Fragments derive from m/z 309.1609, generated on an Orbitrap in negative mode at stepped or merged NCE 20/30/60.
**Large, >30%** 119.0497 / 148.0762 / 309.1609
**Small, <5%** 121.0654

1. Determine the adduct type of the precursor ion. [M-H]-
2. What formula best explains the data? C19H22N2O2
3. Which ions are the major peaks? 148.0762 C9H10NO-; 119.0497 C8H7O-
4. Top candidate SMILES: Cc1cccc(CCNC(=O)N2CCc3ccc(O)cc3C2)c1
